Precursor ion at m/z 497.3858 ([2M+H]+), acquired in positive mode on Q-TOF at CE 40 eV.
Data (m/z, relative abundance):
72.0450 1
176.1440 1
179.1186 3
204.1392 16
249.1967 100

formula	C15H24N2O
groups	amide; aniline nitrogen; benzene ring
name	3-[(2,2-dimethylpropyl)amino]-N,N,2-trimethylbenzamide
smiles	Cc1c(NCC(C)(C)C)cccc1C(=O)N(C)C
